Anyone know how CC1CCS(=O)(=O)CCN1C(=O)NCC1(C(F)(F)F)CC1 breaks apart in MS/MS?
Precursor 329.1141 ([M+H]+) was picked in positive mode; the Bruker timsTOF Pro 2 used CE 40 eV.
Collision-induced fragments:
intense (30-100%): 164.0742 | moderate (5-30%): 81.0013	92.0171	110.0278	135.0477 | faint (0-5%): 84.0817
Collision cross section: 165.5
